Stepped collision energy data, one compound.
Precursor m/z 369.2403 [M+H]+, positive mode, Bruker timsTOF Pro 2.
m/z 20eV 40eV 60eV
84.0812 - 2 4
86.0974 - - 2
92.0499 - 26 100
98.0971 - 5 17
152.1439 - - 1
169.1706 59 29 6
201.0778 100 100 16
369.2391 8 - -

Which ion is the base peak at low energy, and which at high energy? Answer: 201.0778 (C10H9N4O+) and 92.0499 (C6H6N+), respectively.
Fragments	201.0778 C10H9N4O+; 169.1706 C10H21N2+; 98.0971 C6H12N+; 92.0499 C6H6N+
Formula	C20H28N6O
Smiles	O=C(Nc1ccnn1Cc1ccccn1)N1CCC(CN2CCCCC2)C1
Name	3-[(piperidin-1-yl)methyl]-N-{1-[(pyridin-2-yl)methyl]-1H-pyrazol-5-yl}pyrrolidine-1-carboxamide
